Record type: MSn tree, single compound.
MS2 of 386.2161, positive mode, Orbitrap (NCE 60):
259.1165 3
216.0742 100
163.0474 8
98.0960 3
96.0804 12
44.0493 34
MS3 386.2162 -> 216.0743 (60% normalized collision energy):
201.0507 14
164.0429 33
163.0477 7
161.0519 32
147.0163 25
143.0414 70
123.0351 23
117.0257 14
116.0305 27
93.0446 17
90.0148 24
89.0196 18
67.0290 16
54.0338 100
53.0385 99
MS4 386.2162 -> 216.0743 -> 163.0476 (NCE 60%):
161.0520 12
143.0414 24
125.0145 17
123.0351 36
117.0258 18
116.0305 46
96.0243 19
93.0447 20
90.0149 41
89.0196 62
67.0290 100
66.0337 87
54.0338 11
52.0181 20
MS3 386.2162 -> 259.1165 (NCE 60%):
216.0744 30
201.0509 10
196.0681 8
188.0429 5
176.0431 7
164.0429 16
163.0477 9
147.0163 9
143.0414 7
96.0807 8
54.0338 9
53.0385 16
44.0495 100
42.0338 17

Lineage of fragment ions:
C18H27F3N5O+ -(C9H18N2O)-> C9H9F3N3+ -(C3H3N)-> C6H6F3N2+
C18H27F3N5O+ -(C7H13NO)-> C11H14F3N4+
Precursor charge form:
[M+H]+
Deduce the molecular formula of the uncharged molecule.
C18H26F3N5O
Deduced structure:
O=C(CN1CCC(Nc2cc(C(F)(F)F)ncn2)CC1)N1CCCCCC1
